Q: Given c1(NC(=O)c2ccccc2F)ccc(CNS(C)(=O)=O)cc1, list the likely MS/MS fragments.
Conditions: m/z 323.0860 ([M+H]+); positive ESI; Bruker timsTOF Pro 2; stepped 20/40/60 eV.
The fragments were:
m/e	75.024	95.030	107.050	108.012	123.025	216.083	228.083
Intensity	3	18	5	3	100	62	29
annotation	-	C6H4F+	-	C2H6NO2S+	C7H4FO+	-	C14H11FNO+
CCS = 174.2
